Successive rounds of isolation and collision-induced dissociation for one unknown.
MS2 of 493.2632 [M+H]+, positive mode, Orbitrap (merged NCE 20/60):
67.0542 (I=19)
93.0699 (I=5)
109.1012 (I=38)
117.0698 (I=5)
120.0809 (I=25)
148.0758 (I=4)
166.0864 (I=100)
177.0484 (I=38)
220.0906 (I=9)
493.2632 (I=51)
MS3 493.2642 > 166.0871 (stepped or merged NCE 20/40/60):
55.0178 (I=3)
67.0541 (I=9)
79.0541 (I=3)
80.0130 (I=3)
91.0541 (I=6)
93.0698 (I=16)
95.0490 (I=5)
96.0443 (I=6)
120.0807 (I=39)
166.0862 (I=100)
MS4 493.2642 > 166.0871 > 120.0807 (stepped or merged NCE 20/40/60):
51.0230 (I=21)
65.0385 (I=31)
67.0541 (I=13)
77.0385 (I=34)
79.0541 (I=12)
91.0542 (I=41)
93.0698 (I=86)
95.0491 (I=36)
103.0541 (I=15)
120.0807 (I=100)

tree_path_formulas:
C28H37N4O2S+ -(C19H25N3S)-> C9H12NO2+ -(CH2O2)-> C8H10N+
Question: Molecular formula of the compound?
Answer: C28H36N4O2S
Question: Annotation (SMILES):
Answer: c12ccccc1snc2N1CCN(CC2CCCCC2CN2C(=O)C3C4CCC(C4)C3C2=O)CC1
Question: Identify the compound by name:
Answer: Lurasidone
